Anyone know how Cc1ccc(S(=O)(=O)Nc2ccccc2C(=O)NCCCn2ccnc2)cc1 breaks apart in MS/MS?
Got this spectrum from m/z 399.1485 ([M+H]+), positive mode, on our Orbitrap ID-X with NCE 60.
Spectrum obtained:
<mz>176.0944 147.0551 148.0629 118.0523 120.0442 209.0837 210.0916 119.0602</mz>
<intensity>100 55 8 5 5 4 4 2</intensity>
<annotation>"C10H12N2O+" "C8H7N2O+" "C8H8N2O+" "C7H6N2+" "C7H6NO+" "" "" "C7H7N2+"</annotation>
